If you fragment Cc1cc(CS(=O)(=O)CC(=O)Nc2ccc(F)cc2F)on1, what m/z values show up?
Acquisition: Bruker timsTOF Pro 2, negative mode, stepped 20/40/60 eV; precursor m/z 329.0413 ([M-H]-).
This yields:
HIGH (>30%): 174.023
MID (5-30%): 77.978	78.986
LOW (<5%): 63.963	76.970	94.030	96.046	168.027	329.041
